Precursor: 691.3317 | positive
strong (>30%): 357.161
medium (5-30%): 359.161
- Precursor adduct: [2M+Na]+
- What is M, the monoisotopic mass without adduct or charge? 334.1715
- What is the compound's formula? C18H26N2O2S
- What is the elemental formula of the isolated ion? C36H52N4NaO4S2+
- Instrument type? Bruker timsTOF Pro 2
- CE: 40 eV
- CCS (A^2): 259.2
